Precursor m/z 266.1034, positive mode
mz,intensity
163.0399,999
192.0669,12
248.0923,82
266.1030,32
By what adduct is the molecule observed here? [M+H]+. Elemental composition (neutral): C13H15NO5. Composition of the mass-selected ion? C13H16NO5+. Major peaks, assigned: 248.0923 C13H14NO4+; 163.0399 C9H7O3+. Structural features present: carboxylic acid; amide; benzene ring. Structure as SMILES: O=C(NCC(C)C(=O)O)c1cccc2c1OCCO2. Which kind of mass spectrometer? Bruker timsTOF Pro 2. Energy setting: 20 eV.
